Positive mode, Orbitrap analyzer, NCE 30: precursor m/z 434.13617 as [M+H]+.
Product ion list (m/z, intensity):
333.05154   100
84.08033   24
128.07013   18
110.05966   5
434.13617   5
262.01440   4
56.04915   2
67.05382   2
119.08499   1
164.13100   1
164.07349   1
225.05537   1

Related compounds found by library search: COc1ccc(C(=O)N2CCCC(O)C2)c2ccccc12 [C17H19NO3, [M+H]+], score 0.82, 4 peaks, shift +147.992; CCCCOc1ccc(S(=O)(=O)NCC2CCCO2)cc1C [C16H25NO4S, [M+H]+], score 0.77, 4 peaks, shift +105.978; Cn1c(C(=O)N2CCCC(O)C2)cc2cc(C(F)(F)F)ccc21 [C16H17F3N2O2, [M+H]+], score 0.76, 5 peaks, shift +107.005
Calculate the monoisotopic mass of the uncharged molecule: 433.1283
Formula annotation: C18H22F3N3O4S
Peaks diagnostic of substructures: 84.08033 = tetrahydropyridinium (piperidine type)
Identify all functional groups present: amide, alcohol, piperidine, thiophene, pyrimidine, trifluoromethyl
SMILES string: c12sc(C(=O)N3CCC(O)CC3)c(C)c1c(=O)n(CC)c(=O)n2CCC(F)(F)F
